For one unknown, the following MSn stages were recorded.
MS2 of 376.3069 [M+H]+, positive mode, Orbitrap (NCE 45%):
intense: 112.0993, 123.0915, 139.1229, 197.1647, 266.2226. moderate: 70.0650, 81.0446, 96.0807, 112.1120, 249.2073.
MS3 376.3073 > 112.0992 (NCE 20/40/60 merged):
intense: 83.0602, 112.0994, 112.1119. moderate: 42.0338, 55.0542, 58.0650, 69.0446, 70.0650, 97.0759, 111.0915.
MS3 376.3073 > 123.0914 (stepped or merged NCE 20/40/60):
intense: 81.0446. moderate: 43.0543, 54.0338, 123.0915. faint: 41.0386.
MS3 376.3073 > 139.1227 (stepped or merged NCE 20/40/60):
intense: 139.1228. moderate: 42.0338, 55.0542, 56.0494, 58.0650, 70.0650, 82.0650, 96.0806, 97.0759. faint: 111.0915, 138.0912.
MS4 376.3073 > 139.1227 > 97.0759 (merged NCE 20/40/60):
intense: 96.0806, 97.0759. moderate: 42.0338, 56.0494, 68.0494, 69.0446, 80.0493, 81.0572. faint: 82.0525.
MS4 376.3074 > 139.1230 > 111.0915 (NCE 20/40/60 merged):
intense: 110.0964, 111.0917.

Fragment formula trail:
C21H38N5O+ -(C15H26N3O)-> C6H12N2+
C21H38N5O+ -(C14H27N3O)-> C7H11N2+
C21H38N5O+ -(C13H23N3O)-> C8H15N2+ -(C3H6)-> C5H9N2+
C21H38N5O+ -(C13H23N3O)-> C8H15N2+ -(C2H4)-> C6H11N2+
Formula: C21H37N5O
Smiles: C1CCCCCN1C(=O)C(C)N1CCCN(Cc2nccn2C(C)C)CC1
